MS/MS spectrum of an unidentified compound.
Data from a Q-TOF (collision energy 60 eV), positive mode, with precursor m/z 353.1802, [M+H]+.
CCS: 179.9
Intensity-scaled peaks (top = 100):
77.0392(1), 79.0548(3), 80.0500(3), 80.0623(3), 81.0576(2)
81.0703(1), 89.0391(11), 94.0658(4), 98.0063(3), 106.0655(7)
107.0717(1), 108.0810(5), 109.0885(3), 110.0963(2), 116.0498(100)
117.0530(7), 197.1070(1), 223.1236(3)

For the [M+H]+ case the neutral comes to 353.1802 - 1.0073 = 352.1729 Da.
50 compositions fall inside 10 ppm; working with C20H24N4S (+2.1 ppm; RDBE 11).
Diagnostic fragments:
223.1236 C15H15N2+, loss of C5H10N2S
116.0498 C8H6N+, loss of C12H19N3S
109.0885 C7H11N+, loss of C13H14N3S
108.0810 C7H10N+, loss of C13H15N3S
106.0655 C7H8N+, loss of C13H17N3S
98.0063 C4H4NS+, loss of C16H21N3
94.0658 C6H8N+, loss of C14H17N3S
89.0391 C7H5+, loss of C13H20N4S
Bond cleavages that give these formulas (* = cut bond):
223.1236 *C1CC12CCN(Cc1cccc(C#N)c1)CC2
116.0498 *Cc1cccc(C#N)c1
109.0885 *C1CC12CCN(*)CC2
108.0810 *C1CC12CCN(*)CC2
The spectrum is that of 3-[(1-{methyl[(1,3-thiazol-2-yl)methyl]amino}-6-azaspiro[2.5]octan-6-yl)methyl]benzonitrile, C20H24N4S, SMILES CN(Cc1nccs1)C1CC12CCN(Cc1cccc(C#N)c1)CC2.
